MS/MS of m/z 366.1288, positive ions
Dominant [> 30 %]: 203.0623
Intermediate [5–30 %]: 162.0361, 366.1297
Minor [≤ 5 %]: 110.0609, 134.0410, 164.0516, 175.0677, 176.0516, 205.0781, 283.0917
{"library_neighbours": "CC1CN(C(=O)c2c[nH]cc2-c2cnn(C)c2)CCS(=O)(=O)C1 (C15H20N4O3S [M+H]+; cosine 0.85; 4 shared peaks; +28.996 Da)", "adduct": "[M+H]+", "formula": "C17H20FN3O3S", "smiles": "Cc1nn(-c2cccc(F)c2)cc1C(=O)N1CCS(=O)(=O)CC(C)C1", "instrument": "Bruker timsTOF Pro 2", "collision_energy": "40 eV", "ccs": "187.6"}
